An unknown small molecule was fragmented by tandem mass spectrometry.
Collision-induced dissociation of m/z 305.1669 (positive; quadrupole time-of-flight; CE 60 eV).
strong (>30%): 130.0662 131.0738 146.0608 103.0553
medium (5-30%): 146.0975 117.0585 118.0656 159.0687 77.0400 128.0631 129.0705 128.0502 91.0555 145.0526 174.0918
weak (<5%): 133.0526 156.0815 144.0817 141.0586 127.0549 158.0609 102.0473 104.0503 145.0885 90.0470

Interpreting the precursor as [M+H]+ gives M = 305.1669 - 1.0073, i.e. 304.1596 Da.
Formula: C17H21FN2O2, +3.0 ppm, RDBE 8 (one of 25 candidates at 10 ppm).
MS2 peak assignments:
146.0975 C7H13FNO+, loss of C10H9NO
131.0738 C6H10FNO+, loss of C11H12NO
130.0662 C6H9FNO+, loss of C11H13NO
118.0656 C8H8N+, loss of C9H14FNO2
117.0585 C5H8FNO+, loss of C12H14NO
Substructure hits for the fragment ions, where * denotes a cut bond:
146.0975 *CC(=O)NCC1(CF)CC1
131.0738 *C(=O)NCC1(CF)CC1
130.0662 *C(=O)NCC1(CF)CC1
118.0656 *c1cccc2[nH]cc(*)c12
The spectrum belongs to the C17H21FN2O2 compound CCOc1cccc2[nH]cc(CC(=O)NCC3(CF)CC3)c12.
